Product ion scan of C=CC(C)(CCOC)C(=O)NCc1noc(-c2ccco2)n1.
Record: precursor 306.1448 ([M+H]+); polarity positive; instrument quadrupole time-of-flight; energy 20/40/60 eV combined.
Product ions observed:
79.055:13, 81.070:22, 95.013:9, 95.086:22, 113.097:25, 138.092:4, 274.119:100
CCS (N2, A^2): 172.9
